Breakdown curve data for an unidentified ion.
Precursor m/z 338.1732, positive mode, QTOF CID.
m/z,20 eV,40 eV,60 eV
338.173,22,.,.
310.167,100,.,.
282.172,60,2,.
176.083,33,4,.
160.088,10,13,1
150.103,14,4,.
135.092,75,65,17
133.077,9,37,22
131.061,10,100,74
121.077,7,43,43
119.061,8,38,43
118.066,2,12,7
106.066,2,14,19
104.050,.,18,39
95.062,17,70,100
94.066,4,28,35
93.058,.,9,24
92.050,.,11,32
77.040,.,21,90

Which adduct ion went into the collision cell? [M+H]+. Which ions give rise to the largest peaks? 176.083 C9H10N3O+, 160.088 C9H10N3+, 150.103 C8H12N3+, 135.092 C8H11N2+, 133.077 C8H9N2+, 131.061 C8H7N2+, 121.077 C7H9N2+, 119.061 C7H7N2+. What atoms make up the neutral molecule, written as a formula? C17H19N7O. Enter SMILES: Cn1cc(CC2CN(C(=O)Cn3nnnc3-c3ccccc3)C2)cn1.
